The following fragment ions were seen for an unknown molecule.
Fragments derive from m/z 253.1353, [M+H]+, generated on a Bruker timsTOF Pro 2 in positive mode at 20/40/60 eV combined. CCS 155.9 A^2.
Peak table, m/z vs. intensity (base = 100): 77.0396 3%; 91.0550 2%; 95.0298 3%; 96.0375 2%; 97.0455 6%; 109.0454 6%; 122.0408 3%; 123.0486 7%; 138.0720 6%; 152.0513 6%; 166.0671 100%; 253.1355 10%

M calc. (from [M+H]+): 253.1353 - 1.0073 = 252.1280 Da
For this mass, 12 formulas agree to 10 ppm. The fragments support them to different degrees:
C6H17FN8S -0.3 ppm, 6%
C13H17FN2O2 +2.4 ppm, 98%
C6H14F2N8O +8.6 ppm, 95%
C8H20N4O3S +9.6 ppm, 78%
Record: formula C13H17FN2O2; mass accuracy +2.4 ppm; RDBE 6; chosen by fragment support.
Main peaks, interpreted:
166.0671 C9H9FNO+, loss of C4H9NO
152.0513 C8H7FNO+, loss of C5H11NO
138.0720 C8H9FN+, loss of C5H9NO2
123.0486 C7H6FN+, loss of C6H12NO2
122.0408 C7H5FN+, loss of C6H13NO2
109.0454 C7H6F+, loss of C6H12N2O2; fluorobenzyl
97.0455 C6H6F+, loss of C7H12N2O2
Spectrum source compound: CN(C)c1ccc(C(=O)NC2CC(O)C2)c(F)c1, C13H17FN2O2.
